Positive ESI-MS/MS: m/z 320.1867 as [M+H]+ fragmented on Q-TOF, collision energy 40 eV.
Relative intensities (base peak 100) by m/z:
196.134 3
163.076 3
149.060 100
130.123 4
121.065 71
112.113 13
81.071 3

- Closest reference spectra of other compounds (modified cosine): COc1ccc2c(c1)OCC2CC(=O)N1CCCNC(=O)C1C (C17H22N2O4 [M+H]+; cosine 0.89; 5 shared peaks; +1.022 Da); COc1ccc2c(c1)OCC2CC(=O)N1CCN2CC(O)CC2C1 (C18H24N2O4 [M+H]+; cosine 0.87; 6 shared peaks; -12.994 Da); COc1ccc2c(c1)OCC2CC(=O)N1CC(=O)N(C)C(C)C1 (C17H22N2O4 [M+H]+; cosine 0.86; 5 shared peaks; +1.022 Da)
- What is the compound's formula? C18H25NO4
- Annotated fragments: 196.134 C11H18NO2+, 149.060 C9H9O2+, 130.123 C7H16NO+, 121.065 C8H9O+, 112.113 C7H14N+
- Identity: N-[(2-hydroxycyclopentyl)methyl]-2-(6-methoxy-2,3-dihydro-1-benzofuran-3-yl)-N-methylacetamide
- Structure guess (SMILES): COc1ccc2c(c1)OCC2CC(=O)N(C)CC1CCCC1O
